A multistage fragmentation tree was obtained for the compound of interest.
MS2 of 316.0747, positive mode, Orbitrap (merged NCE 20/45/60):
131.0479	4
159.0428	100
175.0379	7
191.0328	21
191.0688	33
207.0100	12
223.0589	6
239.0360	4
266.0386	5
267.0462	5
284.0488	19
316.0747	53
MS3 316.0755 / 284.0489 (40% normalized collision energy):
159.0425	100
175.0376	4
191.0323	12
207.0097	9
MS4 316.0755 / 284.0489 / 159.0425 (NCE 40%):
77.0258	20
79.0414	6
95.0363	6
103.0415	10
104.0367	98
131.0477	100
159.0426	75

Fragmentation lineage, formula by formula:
C15H14N3O3S+, minus CH4O gives C14H10N3O2S+, minus C6H5OS gives C8H5N3O+
1. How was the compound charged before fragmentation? [M+H]+
2. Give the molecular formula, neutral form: C15H13N3O3S
3. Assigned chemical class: Organoheterocyclic compounds > Benzimidazoles
4. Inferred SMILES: COC(=O)Nc1nc2ccc([S+]([O-])c3ccccc3)cc2[nH]1
